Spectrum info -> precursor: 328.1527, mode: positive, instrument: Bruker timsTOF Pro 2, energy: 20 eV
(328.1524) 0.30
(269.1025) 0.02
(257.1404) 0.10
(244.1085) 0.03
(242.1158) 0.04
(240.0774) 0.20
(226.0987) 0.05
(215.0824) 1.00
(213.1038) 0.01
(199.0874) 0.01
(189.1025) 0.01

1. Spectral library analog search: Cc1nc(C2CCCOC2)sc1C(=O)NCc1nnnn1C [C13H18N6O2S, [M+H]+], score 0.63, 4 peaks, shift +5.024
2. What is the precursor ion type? [M+H]+
3. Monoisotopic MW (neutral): 327.1444
4. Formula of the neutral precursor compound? C15H17N7O2
5. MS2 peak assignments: 244.1085 C13H14N3O2+; 226.0987 C13H12N3O+; 215.0824 C12H11N2O2+
6. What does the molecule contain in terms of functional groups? amide, methoxy, benzene ring, pyrazole
7. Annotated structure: COc1ccc(-n2nc(C(=O)NCc3nnn(C)n3)cc2C)cc1
8. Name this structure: 1-(4-methoxyphenyl)-5-methyl-N-[(2-methyl-2H-1,2,3,4-tetrazol-5-yl)methyl]-1H-pyrazole-3-carboxamide
